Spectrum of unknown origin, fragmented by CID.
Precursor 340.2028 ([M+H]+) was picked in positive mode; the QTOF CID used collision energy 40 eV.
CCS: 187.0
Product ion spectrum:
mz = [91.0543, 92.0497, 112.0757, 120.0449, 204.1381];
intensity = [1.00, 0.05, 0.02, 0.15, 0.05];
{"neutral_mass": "339.1947", "precursor_ion": "C20H26N3O2+", "fragments": "204.1381 C13H18NO+, 120.0449 C7H6NO+, 92.0497 C6H6N+, 91.0543 C7H7+", "diagnostic_ions": "91.0543 = benzyl/tropylium", "formula": "C20H25N3O2", "rdbe": "10", "groups": "amide, tertiary amine, benzene ring, pyridine, morpholine", "smiles": "Cc1ccc(C(=O)NC(C)C2CN(Cc3ccccc3)CCO2)cn1"}
